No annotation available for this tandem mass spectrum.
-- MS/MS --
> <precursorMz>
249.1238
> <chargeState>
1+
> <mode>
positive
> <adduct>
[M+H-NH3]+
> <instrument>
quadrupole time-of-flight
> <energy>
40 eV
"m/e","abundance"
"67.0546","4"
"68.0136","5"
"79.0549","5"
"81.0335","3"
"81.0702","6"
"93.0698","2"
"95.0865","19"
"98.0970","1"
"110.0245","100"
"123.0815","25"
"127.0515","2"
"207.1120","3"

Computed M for [M+H-NH3]+: 249.1238 + 16.0193 = 265.1431
10 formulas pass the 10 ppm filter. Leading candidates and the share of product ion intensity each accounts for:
C13H19N3O3 +1.6 ppm, 100%
C10H20FN3O4 -2.7 ppm, 41%
C8H20ClN7O +4.9 ppm, 100%
C7H20N7O2P +5.5 ppm, 100%
C11H16FN7 -7.7 ppm, 40%
Rather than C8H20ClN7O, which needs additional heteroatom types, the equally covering C13H19N3O3 is selected (+1.6 ppm, RDBE 6).
Peak-by-peak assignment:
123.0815 C8H11O+, loss of C5H6N2O2
110.0245 C5H4NO2+, loss of C8H13NO
95.0865 C7H11+, loss of C6H6N2O3
81.0702 C6H9+, loss of C7H8N2O3
68.0136 C3H2NO+, loss of C10H15NO2
Structural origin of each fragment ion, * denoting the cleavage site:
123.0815 *C(=O)CC1(*)CCCCC1
110.0245 *C(=O)c1ncoc1C
95.0865 *CC1(*)CCCCC1
81.0702 *C1(*)CCCCC1
Identity: N-[1-(carbamoylmethyl)cyclohexyl]-5-methyl-1,3-oxazole-4-carboxamide, C13H19N3O3, structure Cc1ocnc1C(=O)NC1(CC(N)=O)CCCCC1.
